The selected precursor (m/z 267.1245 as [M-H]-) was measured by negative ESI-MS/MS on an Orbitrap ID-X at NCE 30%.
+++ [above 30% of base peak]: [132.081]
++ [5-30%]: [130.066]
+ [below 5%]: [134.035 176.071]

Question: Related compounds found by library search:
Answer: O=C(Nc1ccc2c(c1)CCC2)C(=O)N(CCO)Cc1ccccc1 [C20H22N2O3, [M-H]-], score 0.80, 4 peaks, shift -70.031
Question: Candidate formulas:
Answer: C7H20N6O3S (+0.1 ppm), C11H21FO6 (-1.6 ppm), C15H16N4O (-2.4 ppm), C14H20O5 (+2.6 ppm), C7H18ClFN8 (-3.4 ppm); 10 CHNOPSFCl formulas within 5 ppm
Question: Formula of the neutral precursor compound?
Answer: C15H16N4O
Question: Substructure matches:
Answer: urea, benzene ring, pyrimidine
Question: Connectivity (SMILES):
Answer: c1(C)ncc(NC(=O)N2CCc3cc(C)ccc32)cn1
